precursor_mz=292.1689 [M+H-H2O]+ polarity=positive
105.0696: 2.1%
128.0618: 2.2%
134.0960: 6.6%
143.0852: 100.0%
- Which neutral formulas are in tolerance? C12H27N3O4S (-0.1 ppm), C20H23NO2 (-2.2 ppm), C13H28FN3S2 (+4.3 ppm); 11 CHNOPSFCl formulas within 5 ppm
- MolecularFormula: C20H23NO2
- Which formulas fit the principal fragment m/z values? 143.0852 C11H11+, 134.0960 C9H12N+
- Resolved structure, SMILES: Cc1cccc(CC(=O)NCC2(O)CCc3ccccc3C2)c1
- Instrument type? Orbitrap ID-X
- CE: NCE 30%
